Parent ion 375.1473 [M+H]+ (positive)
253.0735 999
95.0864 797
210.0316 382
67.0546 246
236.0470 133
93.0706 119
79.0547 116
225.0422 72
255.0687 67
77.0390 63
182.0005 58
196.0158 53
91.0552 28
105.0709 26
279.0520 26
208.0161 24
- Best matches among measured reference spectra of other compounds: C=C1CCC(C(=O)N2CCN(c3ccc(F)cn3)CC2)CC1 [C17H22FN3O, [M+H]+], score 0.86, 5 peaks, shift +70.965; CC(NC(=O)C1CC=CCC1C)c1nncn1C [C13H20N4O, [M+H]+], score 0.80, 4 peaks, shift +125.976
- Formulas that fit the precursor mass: C13H23ClN8OS (-1.0 ppm), C16H21F3N4OS (+3.2 ppm), C15H23ClF4N2O2 (+4.3 ppm), C13H20ClFN8O2 (+4.9 ppm); 106 CHNOPSFCl formulas within 10 ppm
- MolecularFormula: C16H21F3N4OS
- What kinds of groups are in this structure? amide, trifluoromethyl
- Putative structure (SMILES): C=CCC(CC=C)C(=O)N1CCCN(c2nnc(C(F)(F)F)s2)CC1
- Which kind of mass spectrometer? Bruker timsTOF Pro 2
- Collision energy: 40 eV
- CCS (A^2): 173.3
